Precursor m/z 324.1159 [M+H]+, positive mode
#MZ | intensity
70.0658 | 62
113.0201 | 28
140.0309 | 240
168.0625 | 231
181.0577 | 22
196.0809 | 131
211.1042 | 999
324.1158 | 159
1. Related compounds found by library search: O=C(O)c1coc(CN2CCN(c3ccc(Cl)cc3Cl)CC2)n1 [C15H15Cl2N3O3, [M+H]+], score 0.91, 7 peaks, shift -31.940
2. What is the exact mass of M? 323.1081
3. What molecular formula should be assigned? C15H15F2N3O3
4. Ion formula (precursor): C15H16F2N3O3+
5. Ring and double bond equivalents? 9
6. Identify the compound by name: 2-{[4-(2,5-difluorophenyl)piperazin-1-yl]methyl}-1,3-oxazole-4-carboxylic acid
7. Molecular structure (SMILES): O=C(O)c1coc(CN2CCN(c3cc(F)ccc3F)CC2)n1
8. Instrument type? Bruker timsTOF Pro 2
9. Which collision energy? 20/40/60 eV combined
10. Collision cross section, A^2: 165.3
